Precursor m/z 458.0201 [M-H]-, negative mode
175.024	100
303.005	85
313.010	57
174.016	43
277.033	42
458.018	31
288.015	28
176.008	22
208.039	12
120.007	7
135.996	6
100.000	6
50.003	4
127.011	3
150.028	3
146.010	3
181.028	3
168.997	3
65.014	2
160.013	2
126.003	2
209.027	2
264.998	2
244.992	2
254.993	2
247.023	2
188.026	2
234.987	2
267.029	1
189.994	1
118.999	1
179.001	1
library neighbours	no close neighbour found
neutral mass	459.0277
candidate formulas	C18H11Cl2F4N5O (-0.7 ppm), C16H18ClF3NO5PS (-2.2 ppm), C14H13ClF3N3O9 (-4.1 ppm); 185 CHNOPSFCl formulas within 5 ppm
formula	C18H11Cl2F4N5O
precursor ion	C18H10Cl2F4N5O-
fragments	303.005 C11H4ClF4N4-; 175.024 C5H2F3N4-; 135.996 C7H3ClN-; 120.007 C4HF3N-; 100.000 C4F2N-
smiles	O=C(NC(=Nc1cc(C(F)(F)F)[nH]n1)Nc1cc(F)cc(Cl)c1)c1cccc(Cl)c1
name	Parimifasor
instrument	Orbitrap ID-X, MSn scans merged into one pseudo-MS2
collision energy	NCE 20/30/40/60 merged
